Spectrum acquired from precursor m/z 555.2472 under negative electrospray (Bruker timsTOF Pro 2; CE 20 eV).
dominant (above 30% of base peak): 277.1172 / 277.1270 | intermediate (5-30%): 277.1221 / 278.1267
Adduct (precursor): [2M-H]-
Anyone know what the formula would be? C14H18N2O4
Precursor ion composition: C28H35N4O8-
